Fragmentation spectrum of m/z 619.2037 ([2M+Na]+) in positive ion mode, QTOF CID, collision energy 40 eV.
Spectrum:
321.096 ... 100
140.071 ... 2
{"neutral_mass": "298.1066", "formula": "C15H14N4O3", "fragments": "321.096 C15H14N4NaO3+", "smiles": "COc1ccc(-c2noc(-c3noc4c3CCCC4)n2)cn1"}
